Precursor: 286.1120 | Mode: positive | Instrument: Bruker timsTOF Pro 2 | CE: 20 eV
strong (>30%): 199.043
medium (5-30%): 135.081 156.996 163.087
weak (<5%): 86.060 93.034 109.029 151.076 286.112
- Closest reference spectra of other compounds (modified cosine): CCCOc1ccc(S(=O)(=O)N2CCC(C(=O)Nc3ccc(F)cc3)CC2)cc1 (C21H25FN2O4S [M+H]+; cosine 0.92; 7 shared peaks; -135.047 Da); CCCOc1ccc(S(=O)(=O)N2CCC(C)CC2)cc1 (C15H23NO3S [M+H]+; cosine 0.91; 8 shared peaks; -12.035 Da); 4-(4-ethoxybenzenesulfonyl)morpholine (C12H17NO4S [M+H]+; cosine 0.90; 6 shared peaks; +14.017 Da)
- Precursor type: [M+H]+
- Which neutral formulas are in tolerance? C13H19NO4S (+4.4 ppm), C11H22ClFNO2P (-4.7 ppm), C8H20ClN5O2S (+7.4 ppm), C8H17F2N5O2S (-8.3 ppm), C10H15N5O5 (-9.1 ppm); 27 CHNOPSFCl formulas within 10 ppm
- Which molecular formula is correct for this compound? C13H19NO4S
- Assign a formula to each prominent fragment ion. 199.043 C9H11O3S+, 156.996 C6H5O3S+, 135.081 C9H11O+, 86.060 C4H8NO+
- 2D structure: CCCOc1ccc(S(=O)(=O)N2CCOCC2)cc1
